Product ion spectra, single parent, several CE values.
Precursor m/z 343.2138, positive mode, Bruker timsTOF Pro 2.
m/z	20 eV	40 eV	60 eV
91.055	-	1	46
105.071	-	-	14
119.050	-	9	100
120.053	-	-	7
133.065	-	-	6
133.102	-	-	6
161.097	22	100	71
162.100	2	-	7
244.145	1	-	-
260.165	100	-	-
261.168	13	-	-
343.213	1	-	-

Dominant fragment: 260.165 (C16H22NO2+) at low energy, 119.050 (C8H7O+) at high energy.
1. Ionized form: [M+H]+
2. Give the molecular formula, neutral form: C19H26N4O2
3. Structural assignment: C1(C)(C)Cc2cccc(CN3CC(OC)CC3c3nncn3C)c2O1
